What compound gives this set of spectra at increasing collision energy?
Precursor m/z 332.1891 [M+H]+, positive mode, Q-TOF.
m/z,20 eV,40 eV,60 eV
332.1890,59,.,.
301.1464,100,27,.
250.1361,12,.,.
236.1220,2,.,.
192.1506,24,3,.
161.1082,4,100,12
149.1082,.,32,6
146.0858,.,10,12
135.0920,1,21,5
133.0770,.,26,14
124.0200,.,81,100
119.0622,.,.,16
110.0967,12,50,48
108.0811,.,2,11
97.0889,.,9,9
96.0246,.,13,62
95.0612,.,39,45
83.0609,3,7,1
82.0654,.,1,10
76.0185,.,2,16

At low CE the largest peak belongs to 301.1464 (C16H18FN4O+); by high CE, 124.0200 (C6H3FNO+) is largest.
- Which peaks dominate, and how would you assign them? 301.1464 C16H18FN4O+, 250.1361 C13H17FN3O+, 135.0920 C8H11N2+, 124.0200 C6H3FNO+, 110.0967 C7H12N+, 108.0811 C7H10N+, 96.0246 C5H3FN+, 82.0654 C5H8N+
- Based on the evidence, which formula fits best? C17H22FN5O
- Which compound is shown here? 3-fluoro-N-{[(2R,3S)-1-methyl-2-(1-methyl-1H-pyrazol-5-yl)piperidin-3-yl]methyl}pyridine-4-carboxamide
- Give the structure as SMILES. C1(CNC(=O)c2ccncc2F)CCCN(C)C1c1ccnn1C
